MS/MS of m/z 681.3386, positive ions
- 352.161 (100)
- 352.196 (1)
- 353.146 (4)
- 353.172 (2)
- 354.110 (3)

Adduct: [2M+Na]+
Formula: C18H23N3O3
Instrument: Bruker timsTOF Pro 2
Collision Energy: stepped 20/40/60 eV
Ccs: 254.3
